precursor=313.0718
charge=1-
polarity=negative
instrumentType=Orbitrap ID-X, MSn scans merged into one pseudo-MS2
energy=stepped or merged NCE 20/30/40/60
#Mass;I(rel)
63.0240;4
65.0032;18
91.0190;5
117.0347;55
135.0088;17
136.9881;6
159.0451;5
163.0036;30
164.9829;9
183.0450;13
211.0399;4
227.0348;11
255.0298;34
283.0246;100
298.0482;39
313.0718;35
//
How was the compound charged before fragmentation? [M-H]-
Formula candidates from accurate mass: C17H14O6 (+0.1 ppm), C10H20ClFN4S2 (-3.6 ppm), C11H23O4PS2 (+4.9 ppm); 35 CHNOPSFCl formulas within 5 ppm
What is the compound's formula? C17H14O6
Can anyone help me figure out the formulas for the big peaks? 298.0482 C16H10O6-; 283.0246 C15H7O6-; 255.0298 C14H7O5-; 163.0036 C8H3O4-; 91.0190 C6H3O-; 63.0240 C5H3-
From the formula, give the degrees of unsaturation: 11
What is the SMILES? c1(-c2cc(=O)c3c(O)c(OC)c(O)cc3o2)ccc(OC)cc1
Give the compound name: Pectolinarigenin
Source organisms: Cirsium japonicum, Millingtonia hortensis, Schkuhria pinnata and 35 more
